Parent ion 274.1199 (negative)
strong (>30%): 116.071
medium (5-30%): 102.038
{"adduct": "[M-H]-", "neutral_mass": "275.1270", "candidate_formulas": "C6H19ClFN7O2 (-0.4 ppm), C14H17N3O3 (+0.7 ppm), C11H21ClF3NO (+2.9 ppm), C10H21F3NO2P (+3.5 ppm), C9H18ClN7O (+3.8 ppm); 17 CHNOPSFCl formulas within 10 ppm", "formula": "C14H17N3O3", "fragments": "116.071 C5H10NO2-", "rdbe": "8", "smiles": "CCN(C(=O)Cc1cnn2ccccc12)C(C)C(=O)O", "instrument": "Bruker timsTOF Pro 2", "collision_energy": "60 eV", "ccs": "165.8"}
